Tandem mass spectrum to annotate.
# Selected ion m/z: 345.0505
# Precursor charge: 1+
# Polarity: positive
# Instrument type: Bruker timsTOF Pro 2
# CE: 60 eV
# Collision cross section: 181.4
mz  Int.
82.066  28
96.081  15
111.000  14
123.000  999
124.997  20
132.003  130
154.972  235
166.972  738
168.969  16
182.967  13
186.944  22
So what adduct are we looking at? [M+H]+. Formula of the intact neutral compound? C14H17ClN2O2S2. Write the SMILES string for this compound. CC1CC(N)CCN1S(=O)(=O)c1cc2cc(Cl)ccc2s1.
